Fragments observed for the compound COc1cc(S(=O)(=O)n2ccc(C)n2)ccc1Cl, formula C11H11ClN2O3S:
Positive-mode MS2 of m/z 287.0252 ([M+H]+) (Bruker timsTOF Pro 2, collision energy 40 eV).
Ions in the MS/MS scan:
productMz: [77.0389, 107.0133, 111.0004, 125.9875, 141.0109, 157.0057]
h: [100, 21, 80, 82, 45, 29]
ion: ["C6H5+", null, null, "C4H2N2OS+", "C7H6ClO+", null]
CCS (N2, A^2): 159.8
